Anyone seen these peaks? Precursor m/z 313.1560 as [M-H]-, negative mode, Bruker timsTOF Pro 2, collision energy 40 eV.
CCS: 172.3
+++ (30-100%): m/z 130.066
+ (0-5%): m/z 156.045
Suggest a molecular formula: C18H22N2O3. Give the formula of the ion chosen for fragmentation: C18H21N2O3-. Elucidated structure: N#CCc1ccccc1CC(=O)NC1CC(O)C12CCOCC2.
